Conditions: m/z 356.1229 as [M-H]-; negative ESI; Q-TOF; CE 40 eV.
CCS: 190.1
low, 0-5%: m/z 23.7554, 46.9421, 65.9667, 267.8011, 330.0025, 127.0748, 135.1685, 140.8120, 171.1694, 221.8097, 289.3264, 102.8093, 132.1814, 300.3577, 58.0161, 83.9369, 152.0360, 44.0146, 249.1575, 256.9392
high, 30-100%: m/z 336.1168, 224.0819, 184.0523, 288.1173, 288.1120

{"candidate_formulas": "C16H18F3N3O3 (+0.4 ppm), C13H20ClN7O3 (-4.0 ppm), C14H23F3NO4P (-4.2 ppm); 76 CHNOPSFCl formulas within 10 ppm", "formula": "C16H18F3N3O3", "smiles": "O=C(c1ccc2c(c1)[nH]c(=O)n2CC(F)(F)F)N(CCO)CC1CC1"}
